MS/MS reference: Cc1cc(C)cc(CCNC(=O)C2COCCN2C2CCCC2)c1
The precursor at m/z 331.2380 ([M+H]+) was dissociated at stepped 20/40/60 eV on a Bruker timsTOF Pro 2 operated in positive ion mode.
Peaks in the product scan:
strong (>30%): 86.061 [C4H8NO+] 154.123 [C9H16NO+]
medium (5-30%): 133.102 [C10H13+] 331.239 [C20H31N2O2+]
weak (<5%): 150.128 [C10H16N+] 263.176 [C15H23N2O2+]
